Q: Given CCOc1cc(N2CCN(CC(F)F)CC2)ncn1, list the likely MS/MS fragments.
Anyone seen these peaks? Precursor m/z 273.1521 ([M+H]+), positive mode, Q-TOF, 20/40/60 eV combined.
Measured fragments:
- HIGH (30-100%): 273.1529 [C12H19F2N4O+], 245.1215 [C10H15F2N4O+]
- MID (5-30%): 138.0669 [C6H8N3O+], 111.0557 [C5H7N2O+], 94.0288 [C5H4NO+], 108.0626 [C4H8F2N+]
- LOW (0-5%): 97.0398 [C4H5N2O+], 200.0999, 164.0825 [C8H10N3O+], 124.0510 [C5H6N3O+], 166.0976 [C8H12N3O+], 92.0309 [C3H4F2N+], 88.0558 [C4H7FN+], 120.0617 [C5H8F2N+], 110.0717 [C5H8N3+], 68.0131, 125.0585 [C5H7N3O+], 135.0774, 134.0762 [C6H10F2N+], 201.0850
CCS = 162.7
